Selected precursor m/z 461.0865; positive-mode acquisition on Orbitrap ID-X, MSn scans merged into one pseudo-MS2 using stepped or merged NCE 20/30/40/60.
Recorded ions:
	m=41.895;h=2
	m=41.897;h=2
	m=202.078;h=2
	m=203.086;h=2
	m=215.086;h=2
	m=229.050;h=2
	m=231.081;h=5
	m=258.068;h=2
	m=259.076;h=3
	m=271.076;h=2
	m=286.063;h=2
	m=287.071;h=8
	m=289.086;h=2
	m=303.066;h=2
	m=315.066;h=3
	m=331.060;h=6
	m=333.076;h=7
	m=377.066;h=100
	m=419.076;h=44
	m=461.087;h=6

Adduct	[M+H]+
Candidate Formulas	C25H16O9 (-0.5 ppm), C17H24Cl2F2N2O4S (-2.1 ppm), C19H25O7PS2 (+2.8 ppm), C15H23ClFN2O9P (-4.7 ppm); 215 CHNOPSFCl formulas within 5 ppm
Formula	C25H16O9
Fragments	419.076 C23H15O8+; 377.066 C21H13O7+; 333.076 C20H13O5+
Class	Benzopyrans / 1-benzopyrans
Groups	carboxylic acid, ester, lactone, benzene ring
Smiles	c12ccc(C(=O)O)cc1C(=O)OC21c2ccc(OC(C)=O)cc2Oc2cc(OC(C)=O)ccc21
Name	5-Carboxyfluorescein diacetate
